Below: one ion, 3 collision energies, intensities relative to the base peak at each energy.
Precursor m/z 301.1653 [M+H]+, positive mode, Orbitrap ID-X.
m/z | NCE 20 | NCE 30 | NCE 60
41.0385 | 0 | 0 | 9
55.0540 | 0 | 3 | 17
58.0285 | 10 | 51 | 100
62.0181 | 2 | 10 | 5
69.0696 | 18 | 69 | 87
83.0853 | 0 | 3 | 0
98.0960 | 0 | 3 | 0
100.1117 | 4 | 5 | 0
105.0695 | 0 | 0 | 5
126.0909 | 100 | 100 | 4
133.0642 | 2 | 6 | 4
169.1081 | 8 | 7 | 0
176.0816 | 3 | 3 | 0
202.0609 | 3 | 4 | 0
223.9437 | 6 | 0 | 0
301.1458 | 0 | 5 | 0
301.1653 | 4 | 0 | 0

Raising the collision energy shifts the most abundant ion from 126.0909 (C7H12NO+) to 58.0285 (C2H4NO+).
Annotate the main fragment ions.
126.0909 C7H12NO+; 69.0696 C5H9+; 58.0285 C2H4NO+; 55.0540 C4H7+
Which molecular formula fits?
C16H20N4O2
Structural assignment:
CN(C(=O)NCc1noc(-c2ccccc2)n1)C1CCCC1
